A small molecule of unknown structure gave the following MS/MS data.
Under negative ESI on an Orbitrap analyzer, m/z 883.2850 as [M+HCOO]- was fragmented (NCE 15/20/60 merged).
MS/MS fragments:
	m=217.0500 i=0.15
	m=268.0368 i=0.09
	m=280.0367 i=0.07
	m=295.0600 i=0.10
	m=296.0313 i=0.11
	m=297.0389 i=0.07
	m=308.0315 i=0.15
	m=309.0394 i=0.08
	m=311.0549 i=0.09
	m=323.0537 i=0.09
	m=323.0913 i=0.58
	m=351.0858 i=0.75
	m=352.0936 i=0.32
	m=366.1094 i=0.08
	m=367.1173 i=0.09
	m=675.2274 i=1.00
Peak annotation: 675.2274 C33H39O15-; 367.1173 C21H19O6-; 366.1094 C21H18O6-. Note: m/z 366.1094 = C21H18O6-. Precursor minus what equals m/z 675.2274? C7H12O7. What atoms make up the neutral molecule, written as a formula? C39H50O20. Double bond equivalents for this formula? 15. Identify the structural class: Flavonoid glycosides. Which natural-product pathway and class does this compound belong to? Shikimates and Phenylpropanoids > Flavonoids > Flavonols. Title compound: Epimedin A. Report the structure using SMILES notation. COc1ccc(-c2oc3c(CC=C(C)C)c(OC4OC(CO)C(O)C(O)C4O)cc(O)c3c(=O)c2OC2OC(C)C(O)C(O)C2OC2OC(CO)C(O)C(O)C2O)cc1. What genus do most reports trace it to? Epimedium.
